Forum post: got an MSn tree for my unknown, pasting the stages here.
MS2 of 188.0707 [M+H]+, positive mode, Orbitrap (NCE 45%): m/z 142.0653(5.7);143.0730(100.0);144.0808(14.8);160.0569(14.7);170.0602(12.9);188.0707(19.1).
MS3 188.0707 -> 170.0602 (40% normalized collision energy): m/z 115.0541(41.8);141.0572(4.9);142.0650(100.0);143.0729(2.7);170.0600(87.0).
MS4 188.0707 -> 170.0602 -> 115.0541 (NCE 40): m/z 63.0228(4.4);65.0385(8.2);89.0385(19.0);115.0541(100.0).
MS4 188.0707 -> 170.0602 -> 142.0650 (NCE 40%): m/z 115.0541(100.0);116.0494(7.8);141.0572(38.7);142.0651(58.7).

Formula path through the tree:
C11H10NO2+ -(H2O)-> C11H8NO+ -(C2HNO)-> C9H7+
C11H10NO2+ -(H2O)-> C11H8NO+ -(CO)-> C10H8N+
What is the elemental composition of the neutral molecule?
C11H9NO2
Output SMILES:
O=C(O)Cc1ccc2cnccc2c1
Name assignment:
2-(isoquinolin-6-yl)acetic acid
